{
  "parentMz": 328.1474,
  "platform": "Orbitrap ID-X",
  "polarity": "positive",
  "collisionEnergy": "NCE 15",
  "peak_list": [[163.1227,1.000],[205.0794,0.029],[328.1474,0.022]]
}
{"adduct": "[M+H]+", "formula": "C18H21N3OS", "name": "N-(4-methoxyphenyl)-4-phenylpiperazine-1-carbothioamide", "smiles": "c1(N2CCN(C(=S)Nc3ccc(OC)cc3)CC2)ccccc1"}
